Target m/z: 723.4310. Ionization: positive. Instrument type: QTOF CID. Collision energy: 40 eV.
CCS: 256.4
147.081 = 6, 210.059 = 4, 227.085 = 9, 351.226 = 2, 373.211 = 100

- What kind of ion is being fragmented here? [2M+Na]+
- What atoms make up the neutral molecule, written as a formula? C19H30N2O4
- Main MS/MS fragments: 373.211 C19H30N2NaO4+, 147.081 C10H11O+
- Inferred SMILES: CC1CN(C(=O)C2CCCN(C(=O)C3CC3)C2)CC2(CCCOC2)O1
- Identify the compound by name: 4-(1-cyclopropanecarbonylpiperidine-3-carbonyl)-2-methyl-1,8-dioxa-4-azaspiro[5.5]undecane
